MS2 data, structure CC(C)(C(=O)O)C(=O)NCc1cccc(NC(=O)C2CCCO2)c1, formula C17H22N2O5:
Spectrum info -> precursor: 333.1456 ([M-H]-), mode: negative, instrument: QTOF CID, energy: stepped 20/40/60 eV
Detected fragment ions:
289.157 999 C16H21N2O3-
191.119 202 C11H15N2O-
290.144 51
219.114 39 C12H15N2O2-
217.098 25 C12H13N2O2-
121.077 20 C7H9N2-
